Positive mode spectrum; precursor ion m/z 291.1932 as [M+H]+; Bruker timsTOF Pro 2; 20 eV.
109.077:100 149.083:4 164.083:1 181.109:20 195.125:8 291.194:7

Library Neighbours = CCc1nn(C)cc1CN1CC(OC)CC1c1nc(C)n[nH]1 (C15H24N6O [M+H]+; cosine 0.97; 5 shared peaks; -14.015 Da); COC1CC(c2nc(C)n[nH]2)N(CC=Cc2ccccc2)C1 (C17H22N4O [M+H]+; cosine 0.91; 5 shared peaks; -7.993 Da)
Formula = C14H22N6O
Smiles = COC1CC(c2nc(C)n[nH]2)N(Cc2cnn(C)c2C)C1
